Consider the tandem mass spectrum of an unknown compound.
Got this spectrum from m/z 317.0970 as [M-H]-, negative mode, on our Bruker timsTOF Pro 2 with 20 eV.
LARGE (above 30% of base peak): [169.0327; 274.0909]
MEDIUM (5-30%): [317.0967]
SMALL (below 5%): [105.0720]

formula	C16H18N2O3S
smiles	c1cccc(C(NS(=O)(=O)c2cc(C)ccc2C)C(N)=O)c1
name	2-(2,5-dimethylbenzenesulfonamido)-2-phenylacetamide
